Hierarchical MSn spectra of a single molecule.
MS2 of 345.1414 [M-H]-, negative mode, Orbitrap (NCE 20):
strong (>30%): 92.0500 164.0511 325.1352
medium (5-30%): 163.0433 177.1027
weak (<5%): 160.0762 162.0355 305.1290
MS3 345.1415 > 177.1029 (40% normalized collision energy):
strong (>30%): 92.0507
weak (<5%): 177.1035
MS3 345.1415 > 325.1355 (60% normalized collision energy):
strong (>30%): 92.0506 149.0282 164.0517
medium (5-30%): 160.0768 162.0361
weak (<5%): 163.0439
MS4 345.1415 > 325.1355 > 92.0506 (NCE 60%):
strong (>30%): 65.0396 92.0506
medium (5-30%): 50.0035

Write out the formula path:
C19H19F2N2O2- -(C9H6F2O)-> C10H13N2O-
C19H19F2N2O2- -(FH)-> C19H18FN2O2- -(C13H12FNO2)-> C6H6N-
{"formula": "C19H20F2N2O2", "smiles": "CC(C(=O)NC(C)(C)C(=O)Nc1ccccc1)c1c(F)cccc1F"}
